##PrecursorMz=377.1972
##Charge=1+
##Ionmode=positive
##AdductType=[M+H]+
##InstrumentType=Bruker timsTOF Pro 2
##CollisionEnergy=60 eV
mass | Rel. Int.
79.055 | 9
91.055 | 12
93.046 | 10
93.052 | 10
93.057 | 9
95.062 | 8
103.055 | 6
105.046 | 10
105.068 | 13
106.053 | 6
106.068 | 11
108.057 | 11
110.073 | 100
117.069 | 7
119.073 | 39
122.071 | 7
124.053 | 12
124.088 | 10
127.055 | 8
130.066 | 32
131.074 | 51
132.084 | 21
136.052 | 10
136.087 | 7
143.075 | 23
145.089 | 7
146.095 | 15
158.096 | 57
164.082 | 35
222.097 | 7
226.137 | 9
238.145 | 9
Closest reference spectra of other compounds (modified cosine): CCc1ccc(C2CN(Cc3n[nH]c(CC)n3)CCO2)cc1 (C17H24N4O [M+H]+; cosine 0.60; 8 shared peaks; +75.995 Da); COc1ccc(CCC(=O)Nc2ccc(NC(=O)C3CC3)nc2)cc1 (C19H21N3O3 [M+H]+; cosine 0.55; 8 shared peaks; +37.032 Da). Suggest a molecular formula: C22H24N4O2. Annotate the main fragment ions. 164.082 C8H10N3O+; 158.096 C11H12N+; 143.075 C10H9N+; 132.084 C9H10N+; 131.074 C9H9N+; 130.066 C9H8N+; 119.073 C8H9N+; 110.073 C5H8N3+. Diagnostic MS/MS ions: 91.055 = benzyl/tropylium. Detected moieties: lactam, aniline nitrogen, benzene ring, pyrazole. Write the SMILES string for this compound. Cc1c(COc2ccccc2)cccc1NC1CCN(c2cnn(C)c2)C1=O.
